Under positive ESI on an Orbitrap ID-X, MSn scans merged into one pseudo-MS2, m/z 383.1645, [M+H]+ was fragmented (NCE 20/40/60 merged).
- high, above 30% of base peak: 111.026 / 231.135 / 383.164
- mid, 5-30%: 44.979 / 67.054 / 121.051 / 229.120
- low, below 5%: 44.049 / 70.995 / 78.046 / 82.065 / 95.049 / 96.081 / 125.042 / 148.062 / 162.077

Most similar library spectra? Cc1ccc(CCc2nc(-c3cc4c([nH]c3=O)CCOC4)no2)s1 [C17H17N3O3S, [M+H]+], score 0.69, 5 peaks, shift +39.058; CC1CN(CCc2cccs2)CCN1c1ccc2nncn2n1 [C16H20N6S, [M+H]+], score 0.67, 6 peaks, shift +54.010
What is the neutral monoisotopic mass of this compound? 382.1576
Possible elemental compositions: C19H22N6OS (-0.9 ppm), C19H28ClN2O2P (-1.2 ppm), C17H32FO2PS2 (+1.8 ppm), C14H17F3N10 (-4.6 ppm); 51 CHNOPSFCl formulas within 5 ppm
Proposed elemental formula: C19H22N6OS
Compound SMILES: Cc1ccsc1CCC(=O)N1CC2CN(c3ccc4nncn4n3)CC2C1
